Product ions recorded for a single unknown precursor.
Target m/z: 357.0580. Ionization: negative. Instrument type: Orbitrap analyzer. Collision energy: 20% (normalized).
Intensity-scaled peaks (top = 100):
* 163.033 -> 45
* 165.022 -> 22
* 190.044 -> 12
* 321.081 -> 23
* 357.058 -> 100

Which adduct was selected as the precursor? [M-H]-. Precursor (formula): C17H14ClN4OS-. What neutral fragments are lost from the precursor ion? ClH (hydrogen chloride) to 321.081. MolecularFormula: C17H15ClN4OS. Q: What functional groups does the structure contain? amide; benzene ring; pyridine; thiazole; aryl chloride. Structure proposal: Cc1ccnc(Nc2ncc(C(=O)Nc3c(C)cccc3Cl)s2)c1.
